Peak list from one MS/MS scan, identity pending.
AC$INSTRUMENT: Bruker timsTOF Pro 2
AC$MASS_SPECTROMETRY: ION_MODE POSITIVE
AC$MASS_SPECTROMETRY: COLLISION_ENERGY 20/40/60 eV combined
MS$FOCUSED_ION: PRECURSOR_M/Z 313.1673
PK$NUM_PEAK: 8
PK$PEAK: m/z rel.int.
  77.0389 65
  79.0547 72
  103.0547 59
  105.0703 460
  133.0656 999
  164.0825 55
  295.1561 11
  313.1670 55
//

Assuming [M+H]+, subtracting the adduct gives 313.1673 - 1.0073 = 312.1600 Da for the neutral.
Accurate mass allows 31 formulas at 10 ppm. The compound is C17H20N4O2 (+4.5 ppm, 10 rings plus double bonds).
Going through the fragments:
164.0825 C8H10N3O+, loss of C9H11NO
133.0656 C9H9O+, loss of C8H12N4O
105.0703 C8H9+, loss of C9H12N4O2
103.0547 C8H7+, loss of C9H14N4O2
77.0389 C6H5+, loss of C11H16N4O2; phenyl
Annotated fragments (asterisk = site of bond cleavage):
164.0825 *C1CCN(c2cnn(C)c2)C1=O
133.0656 *C(=O)c1cccc(C)c1C
105.0703 *c1cccc(C)c1C
103.0547 *c1cccc(C)c1C
The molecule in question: 2,3-dimethyl-N-[1-(1-methyl-1H-pyrazol-4-yl)-2-oxopyrrolidin-3-yl]benzamide (C17H20N4O2), SMILES Cc1cccc(C(=O)NC2CCN(c3cnn(C)c3)C2=O)c1C.
Because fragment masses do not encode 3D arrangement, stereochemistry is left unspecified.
